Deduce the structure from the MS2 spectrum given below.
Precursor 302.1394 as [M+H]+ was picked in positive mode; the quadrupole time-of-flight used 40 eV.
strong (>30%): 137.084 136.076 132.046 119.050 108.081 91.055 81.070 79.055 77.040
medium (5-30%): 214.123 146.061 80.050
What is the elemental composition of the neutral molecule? C17H19NO4
Assigned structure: COC(=O)Cc1ccc(OCc2noc3c2CCCC3)cc1
